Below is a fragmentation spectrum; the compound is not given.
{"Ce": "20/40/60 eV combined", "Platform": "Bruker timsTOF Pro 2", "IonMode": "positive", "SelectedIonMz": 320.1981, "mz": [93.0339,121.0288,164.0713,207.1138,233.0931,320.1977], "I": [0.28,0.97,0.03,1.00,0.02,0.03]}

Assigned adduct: [M+H]+. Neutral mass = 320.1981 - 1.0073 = 319.1908 Da.
Accurate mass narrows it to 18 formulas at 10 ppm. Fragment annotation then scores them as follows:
C10H25N9OS +1.7 ppm, 100%
C17H25N3O3 +3.9 ppm, 100%
C12H26ClN7O +6.5 ppm, 88%
C10H22FN9O2 +8.7 ppm, 56%
C14H27ClFN5 -9.6 ppm, 56%
Equal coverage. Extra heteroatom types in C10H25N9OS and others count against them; C17H25N3O3 stands (+3.9 ppm, RDBE 7).
Working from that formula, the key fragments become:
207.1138 C11H15N2O2+, loss of C6H11NO
121.0288 C7H5O2+, loss of C10H21N3O
93.0339 C6H5O+, loss of C11H21N3O2
Answer: N-(2,2-dimethylpropyl)-4-(3-hydroxybenzoyl)piperazine-1-carboxamide; C17H25N3O3; CC(C)(C)CNC(=O)N1CCN(C(=O)c2cccc(O)c2)CC1
Heads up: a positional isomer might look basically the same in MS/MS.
